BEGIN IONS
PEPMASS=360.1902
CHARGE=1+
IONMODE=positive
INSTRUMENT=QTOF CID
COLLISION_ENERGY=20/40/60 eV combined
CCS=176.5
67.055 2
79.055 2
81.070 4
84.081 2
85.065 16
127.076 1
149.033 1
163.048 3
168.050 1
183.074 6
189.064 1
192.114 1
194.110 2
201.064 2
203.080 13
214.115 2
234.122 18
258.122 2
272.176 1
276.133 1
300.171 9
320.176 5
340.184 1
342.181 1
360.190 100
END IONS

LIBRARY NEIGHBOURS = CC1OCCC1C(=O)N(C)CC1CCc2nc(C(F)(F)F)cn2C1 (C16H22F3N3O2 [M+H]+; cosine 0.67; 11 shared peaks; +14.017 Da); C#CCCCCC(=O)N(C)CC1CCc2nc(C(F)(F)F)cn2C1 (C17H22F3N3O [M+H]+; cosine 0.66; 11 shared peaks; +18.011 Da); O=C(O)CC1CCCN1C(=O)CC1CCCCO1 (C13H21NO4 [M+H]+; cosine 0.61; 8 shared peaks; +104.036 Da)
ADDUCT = [M+H]+
CANDIDATE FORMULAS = C14H25F4N3O3 (-0.8 ppm), C12H30N3O7P (+2.2 ppm), C17H24F3N3O2 (+2.4 ppm), C22H27ClFN (+3.7 ppm), C20H23F2N3O (+5.6 ppm); 49 CHNOPSFCl formulas within 10 ppm
FORMULA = C17H24F3N3O2
FRAGMENTS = 320.176 C17H23FN3O2+; 300.171 C17H22N3O2+; 234.122 C10H15F3N3+; 203.080 C9H10F3N2+; 85.065 C5H9O+
RDBE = 6
SMILES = CN(CC1CCc2nc(C(F)(F)F)cn2C1)C(=O)CC1CCCCO1
